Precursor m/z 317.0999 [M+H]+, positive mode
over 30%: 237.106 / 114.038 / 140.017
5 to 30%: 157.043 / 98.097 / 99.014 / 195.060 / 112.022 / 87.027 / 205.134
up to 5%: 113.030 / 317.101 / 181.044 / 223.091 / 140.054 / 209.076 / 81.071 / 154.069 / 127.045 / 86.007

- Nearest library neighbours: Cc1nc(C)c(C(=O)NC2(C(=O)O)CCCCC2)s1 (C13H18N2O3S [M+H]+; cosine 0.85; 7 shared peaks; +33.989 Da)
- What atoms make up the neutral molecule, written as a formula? C13H20N2O3S2
- Fragmentation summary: 237.106 C12H17N2OS+; 157.043 C6H9N2OS+; 140.017 C6H6NOS+; 114.038 C5H8NS+; 98.097 C6H12N+
- SMILES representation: CCc1ncsc1C(=O)NC1CCC(S(C)(=O)=O)CC1
- Instrument: Bruker timsTOF Pro 2
- Collision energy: 40 eV
- CCS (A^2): 172.3
